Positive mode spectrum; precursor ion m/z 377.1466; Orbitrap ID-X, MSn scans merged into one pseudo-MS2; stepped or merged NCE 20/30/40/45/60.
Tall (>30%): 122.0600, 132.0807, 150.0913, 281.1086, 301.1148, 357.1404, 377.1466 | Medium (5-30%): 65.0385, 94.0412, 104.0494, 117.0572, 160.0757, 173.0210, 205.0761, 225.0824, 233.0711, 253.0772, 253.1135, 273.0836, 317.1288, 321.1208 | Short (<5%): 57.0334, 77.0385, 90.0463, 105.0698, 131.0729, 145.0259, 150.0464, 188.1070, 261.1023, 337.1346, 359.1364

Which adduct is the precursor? [M+H]+. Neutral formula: C20H19F3N2O2. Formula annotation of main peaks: 357.1404 C20H19F2N2O2+; 301.1148 C17H15F2N2O+; 281.1086 C17H14FN2O+. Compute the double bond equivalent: 11. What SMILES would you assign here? CCC(=O)N1CCCc2ccc(NC(=O)c3ccccc3C(F)(F)F)cc21.
